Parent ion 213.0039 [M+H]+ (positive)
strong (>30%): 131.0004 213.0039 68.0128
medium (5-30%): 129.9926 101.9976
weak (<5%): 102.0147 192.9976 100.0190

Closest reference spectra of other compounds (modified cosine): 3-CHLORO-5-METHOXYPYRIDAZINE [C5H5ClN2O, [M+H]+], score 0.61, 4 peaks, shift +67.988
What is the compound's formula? C6H4ClF3N2O
Fragmentation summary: 131.0004 C4H4ClN2O+, 129.9926 C4H3ClN2O+, 101.9976 C3H3ClN2+
Structure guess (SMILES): FC(F)(F)COc1cnnc(Cl)c1
Instrument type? Orbitrap ID-X
Which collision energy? NCE 45
